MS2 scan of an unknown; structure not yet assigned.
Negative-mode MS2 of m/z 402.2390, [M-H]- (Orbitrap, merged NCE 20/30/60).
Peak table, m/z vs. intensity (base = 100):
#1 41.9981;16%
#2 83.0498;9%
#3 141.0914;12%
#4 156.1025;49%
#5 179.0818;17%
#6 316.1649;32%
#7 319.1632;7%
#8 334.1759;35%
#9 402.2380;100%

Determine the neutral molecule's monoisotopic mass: 403.2471. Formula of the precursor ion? C22H32N3O4-. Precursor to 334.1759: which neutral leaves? C5H8. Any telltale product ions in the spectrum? 41.9981 = cyanate. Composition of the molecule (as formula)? C22H33N3O4. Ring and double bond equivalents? 8. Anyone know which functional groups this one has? ester, amide, secondary amine, pyridine. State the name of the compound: HDAC-IN-3. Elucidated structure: O=C(CCc1ccc(CNC(C(=O)OC2CCCC2)C2CCCCC2)cn1)NO.
